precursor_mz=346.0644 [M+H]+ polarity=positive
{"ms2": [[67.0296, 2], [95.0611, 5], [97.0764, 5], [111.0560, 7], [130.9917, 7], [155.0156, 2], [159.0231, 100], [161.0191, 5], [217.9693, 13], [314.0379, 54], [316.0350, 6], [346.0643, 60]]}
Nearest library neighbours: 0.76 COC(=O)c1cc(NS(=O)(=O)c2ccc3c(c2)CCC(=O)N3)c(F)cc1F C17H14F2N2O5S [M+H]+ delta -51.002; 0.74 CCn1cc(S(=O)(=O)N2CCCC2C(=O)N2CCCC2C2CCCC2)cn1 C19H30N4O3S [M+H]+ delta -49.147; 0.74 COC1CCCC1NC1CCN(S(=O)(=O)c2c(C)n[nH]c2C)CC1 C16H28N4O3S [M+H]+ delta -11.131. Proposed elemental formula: C11H15N5O4S2. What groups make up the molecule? ester; methoxy; sulfonamide; pyrazole. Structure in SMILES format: CCn1cc(S(=O)(=O)Nc2nnc(CCC(=O)OC)s2)cn1. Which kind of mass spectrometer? Bruker timsTOF Pro 2. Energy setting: 20/40/60 eV combined. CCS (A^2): 178.7.
